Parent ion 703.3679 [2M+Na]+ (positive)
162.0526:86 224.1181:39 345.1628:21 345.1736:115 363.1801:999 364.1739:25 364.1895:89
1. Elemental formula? C19H24N4O2
2. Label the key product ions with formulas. 363.1801 C19H24N4NaO2+, 224.1181 C14H14N3+, 162.0526 C7H9NNaO2+
3. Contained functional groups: amide, lactam, benzene ring, pyrazole
4. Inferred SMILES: c1(-n2nc(C)cc2C)ccccc1CNC(=O)CN1CCCCC1=O
5. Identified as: N-{[2-(3,5-dimethyl-1H-pyrazol-1-yl)phenyl]methyl}-2-(2-oxopiperidin-1-yl)acetamide
6. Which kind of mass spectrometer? Bruker timsTOF Pro 2
7. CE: 60 eV
8. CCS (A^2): 257.0
